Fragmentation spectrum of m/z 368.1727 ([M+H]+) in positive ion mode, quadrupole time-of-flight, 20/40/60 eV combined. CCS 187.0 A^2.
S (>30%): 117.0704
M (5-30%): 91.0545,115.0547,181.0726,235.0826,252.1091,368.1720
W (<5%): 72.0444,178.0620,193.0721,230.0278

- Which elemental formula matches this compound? C19H21N5O3
- Detected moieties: amide, benzene ring, imidazole, pyrimidine
- What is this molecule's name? N-(2,3-dihydro-1H-inden-1-yl)-3-(1,3-dimethyl-2,6-dioxo-2,3,6,7-tetrahydro-1H-purin-7-yl)propanamide
- Structure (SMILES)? Cn1c(=O)c2c(ncn2CCC(=O)NC2CCc3ccccc32)n(C)c1=O
